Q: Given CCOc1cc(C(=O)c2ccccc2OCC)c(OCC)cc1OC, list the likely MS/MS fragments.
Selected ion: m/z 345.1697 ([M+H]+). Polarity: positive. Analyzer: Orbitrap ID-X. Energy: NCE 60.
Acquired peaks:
mid-size peaks (5–30 %): 91.054,93.070,103.054,107.049,111.044,131.049,135.044,149.059,195.065. big peaks (> 30 %): 121.028,121.064,167.034.
